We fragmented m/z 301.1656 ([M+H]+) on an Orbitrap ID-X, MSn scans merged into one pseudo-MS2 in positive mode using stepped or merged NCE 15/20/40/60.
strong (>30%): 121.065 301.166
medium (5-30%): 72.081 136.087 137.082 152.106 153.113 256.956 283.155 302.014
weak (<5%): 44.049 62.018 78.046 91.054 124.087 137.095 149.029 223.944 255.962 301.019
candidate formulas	C16H20N4O2 (-1.0 ppm), C13H24ClF3N2 (+1.0 ppm), C8H24N6O4S (+1.2 ppm); 15 CHNOPSFCl formulas within 5 ppm
formula	C16H20N4O2
fragments	283.155 C16H19N4O+, 153.113 C7H13N4+, 152.106 C7H12N4+, 137.095 C7H11N3+, 137.082 C6H9N4+, 136.087 C7H10N3+, 124.087 C6H10N3+, 121.065 C8H9O+
groups	amide, methoxy, benzene ring, pyrimidine
smiles	COc1ccc(CC(=O)NCc2ccnc(N(C)C)n2)cc1
